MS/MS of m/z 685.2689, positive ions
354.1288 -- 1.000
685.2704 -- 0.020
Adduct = [2M+Na]+
Formula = C16H20F3NO3
Instrument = Bruker timsTOF Pro 2
Collision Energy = stepped 20/40/60 eV
Ccs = 252.7
